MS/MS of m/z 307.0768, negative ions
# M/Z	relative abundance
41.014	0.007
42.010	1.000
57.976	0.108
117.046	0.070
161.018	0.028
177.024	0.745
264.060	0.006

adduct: [M-H]-
candidate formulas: C10H19ClF2O6 (+0.8 ppm), C15H12N6S (-1.1 ppm), C22H12O2 (+1.1 ppm), C19H13FO3 (-2.6 ppm), C12H13FN6OS (-4.8 ppm); 31 CHNOPSFCl formulas within 5 ppm
formula: C15H12N6S
groups: thioether, benzene ring, imidazole
smiles: c1ccc(-n2nnnc2SCc2nc3ccccc3[nH]2)cc1
instrument: Orbitrap ID-X, MSn scans merged into one pseudo-MS2
collision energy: stepped or merged NCE 15/20/40/60
